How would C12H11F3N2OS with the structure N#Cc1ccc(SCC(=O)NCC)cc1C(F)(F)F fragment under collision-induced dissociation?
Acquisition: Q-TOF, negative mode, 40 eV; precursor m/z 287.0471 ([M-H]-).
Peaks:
150.0166  8 <C8H2F2N-> | 170.0224  100 <C8H3F3N-> | 175.9974  13 <C9H3FNS-> | 193.9877  15 <C9H2F2NS-> | 196.0041  19 <C9H4F2NS-> | 213.9938  11 <C9H3F3NS-> | 215.0016  13 <C9H4F3NS-> | 216.0105  16 <C9H5F3NS->
CCS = 158.9
